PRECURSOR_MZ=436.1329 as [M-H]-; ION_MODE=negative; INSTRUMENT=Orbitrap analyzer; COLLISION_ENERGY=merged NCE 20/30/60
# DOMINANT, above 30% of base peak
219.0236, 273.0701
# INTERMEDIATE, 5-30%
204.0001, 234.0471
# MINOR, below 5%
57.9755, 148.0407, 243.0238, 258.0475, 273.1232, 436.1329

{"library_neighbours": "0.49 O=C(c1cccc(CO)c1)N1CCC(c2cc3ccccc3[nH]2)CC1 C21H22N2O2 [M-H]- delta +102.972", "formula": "C23H23N3O4S", "precursor_ion": "C23H22N3O4S-", "fragments": "273.0701 C14H13N2O2S-", "groups": "amide, methoxy, benzene ring, imidazole, thiazole", "name": "2-[6-(3,4-DIMETHOXYPHENYL)IMIDAZO[2,1-B][1,3]THIAZOL-3-YL]-N-(2-ETHOXYPHENYL)ACETAMIDE", "smiles": "CCOc1ccccc1NC(=O)Cc1csc2nc(-c3ccc(OC)c(OC)c3)cn12"}
